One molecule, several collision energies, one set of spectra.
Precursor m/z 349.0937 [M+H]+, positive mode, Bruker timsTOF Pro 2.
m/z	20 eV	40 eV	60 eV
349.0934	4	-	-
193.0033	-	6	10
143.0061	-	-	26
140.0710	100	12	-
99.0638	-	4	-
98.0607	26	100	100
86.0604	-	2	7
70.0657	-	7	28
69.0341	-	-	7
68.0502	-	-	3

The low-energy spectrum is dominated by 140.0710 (C7H10NO2+), the high-energy spectrum by 98.0607 (C5H8NO+).
Formula	C15H16ClF3N2O2
Smiles	O=C(CCN1CCCC1=O)NC(c1ccc(Cl)cc1)C(F)(F)F
